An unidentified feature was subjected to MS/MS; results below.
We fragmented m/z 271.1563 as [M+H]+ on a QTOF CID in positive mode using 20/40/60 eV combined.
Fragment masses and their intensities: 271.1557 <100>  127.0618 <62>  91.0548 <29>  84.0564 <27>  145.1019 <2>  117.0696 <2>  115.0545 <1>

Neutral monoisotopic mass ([M+H]+): 271.1563 - 1.0073 = 270.1490 Da
A 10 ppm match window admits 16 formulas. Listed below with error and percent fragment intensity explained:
C12H19FN4O2 -0.7 ppm, 99%
C13H23N2O2P -2.6 ppm, 99%
C15H18N4O +3.6 ppm, 100%
C12H22N4OS -8.9 ppm, 99%
C8H15FN10 +9.3 ppm, 100%
Peak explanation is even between C15H18N4O and C8H15FN10. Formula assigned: C15H18N4O (+3.6 ppm, RDBE 9).
Identify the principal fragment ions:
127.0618 C4H7N4O+, loss of C11H12
91.0548 C7H7+, loss of C8H12N4O; benzyl/tropylium
84.0564 C3H6N3+, loss of C12H13NO
Fragmentation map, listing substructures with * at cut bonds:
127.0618 *NC(=O)c1cnnn1C
91.0548 *C(*)c1ccccc1
84.0564 *c1cnnn1C
Best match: N-[cyclobutyl(phenyl)methyl]-1-methyl-1H-1,2,3-triazole-5-carboxamide (C15H18N4O), SMILES Cn1nncc1C(=O)NC(c1ccccc1)C1CCC1
